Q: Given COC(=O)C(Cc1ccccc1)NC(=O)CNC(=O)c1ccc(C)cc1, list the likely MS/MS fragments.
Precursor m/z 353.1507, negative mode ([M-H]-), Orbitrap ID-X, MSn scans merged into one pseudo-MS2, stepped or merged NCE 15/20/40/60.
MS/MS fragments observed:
large (30-100%)	277.1330 [C18H17N2O-]	191.0814 [C10H11N2O2-]	134.0604 [C8H8NO-]	116.0501 [C8H6N-]	41.9982 [CNO-]
medium (5-30%)	353.1483 [C20H21N2O4-]	321.1224 [C19H17N2O3-]	186.0548 [C11H8NO2-]	174.0551 [C10H8NO2-]	173.0711 [C10H9N2O-]	148.0762 [C9H10NO-]	142.0656 [C10H8N-]	118.0655 [C8H8N-]	99.0196 [C3H3N2O2-]	91.0549 [C7H7-]	67.0298
small (0-5%)	278.1169 [C18H16NO2-]	130.0654 [C9H8N-]
